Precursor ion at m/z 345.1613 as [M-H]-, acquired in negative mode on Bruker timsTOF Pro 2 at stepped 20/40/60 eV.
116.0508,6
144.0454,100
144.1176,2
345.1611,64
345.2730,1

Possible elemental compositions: C14H24ClFN6O (+0.5 ppm), C22H22N2O2 (+1.3 ppm), C15H19FN8O (+5.8 ppm), C10H19F5N8 (+9.5 ppm); 54 CHNOPSFCl formulas within 10 ppm. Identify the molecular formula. C22H22N2O2. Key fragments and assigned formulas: 144.0454 C9H6NO-; 116.0508 C8H6N-. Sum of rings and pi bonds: 13. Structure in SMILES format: c1ccccc1C1CCCC(NC(=O)c2cc3ccccc3c(=O)[nH]2)C1.
